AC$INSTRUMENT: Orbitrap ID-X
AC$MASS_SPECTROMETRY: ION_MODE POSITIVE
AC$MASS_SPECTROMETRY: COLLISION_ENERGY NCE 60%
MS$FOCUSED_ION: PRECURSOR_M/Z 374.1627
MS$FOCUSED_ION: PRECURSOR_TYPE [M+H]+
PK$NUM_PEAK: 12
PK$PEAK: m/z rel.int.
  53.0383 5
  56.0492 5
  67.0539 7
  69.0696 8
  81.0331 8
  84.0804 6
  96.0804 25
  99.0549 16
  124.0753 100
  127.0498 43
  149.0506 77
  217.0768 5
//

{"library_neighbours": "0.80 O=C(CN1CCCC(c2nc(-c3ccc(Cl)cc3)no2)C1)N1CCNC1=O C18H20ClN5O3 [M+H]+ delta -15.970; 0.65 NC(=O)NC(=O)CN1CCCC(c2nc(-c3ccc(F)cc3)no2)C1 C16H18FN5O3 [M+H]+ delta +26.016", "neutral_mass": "373.1550", "formula": "C18H20FN5O3", "diagnostic_ions": "84.0804 = tetrahydropyridinium (piperidine type)", "smiles": "O=C(CN1CCCC(c2nc(-c3ccc(F)cc3)no2)C1)N1CCNC1=O"}
